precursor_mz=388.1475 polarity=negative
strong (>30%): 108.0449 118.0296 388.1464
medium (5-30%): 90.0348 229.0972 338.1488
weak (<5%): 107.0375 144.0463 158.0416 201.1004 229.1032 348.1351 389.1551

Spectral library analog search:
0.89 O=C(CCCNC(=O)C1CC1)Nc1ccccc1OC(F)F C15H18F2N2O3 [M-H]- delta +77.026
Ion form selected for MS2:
[M-H]-
Q: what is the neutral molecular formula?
C20H21F2N3O3
Best-matching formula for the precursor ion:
C20H20F2N3O3-
What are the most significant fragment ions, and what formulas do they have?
348.1351 C20H18N3O3-; 229.0972 C13H13N2O2-; 118.0296 C7H4NO-; 108.0449 C6H6NO-; 107.0375 C6H5NO-; 90.0348 C6H4N-
Identify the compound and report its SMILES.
CC(Nc1cccc(N2CCCC2=O)c1)C(=O)Nc1ccccc1OC(F)F
Give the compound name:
N-[2-(difluoromethoxy)phenyl]-2-{[3-(2-oxopyrrolidin-1-yl)phenyl]amino}propanamide
Which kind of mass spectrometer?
Bruker timsTOF Pro 2
Which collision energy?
stepped 20/40/60 eV
CCS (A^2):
199.0
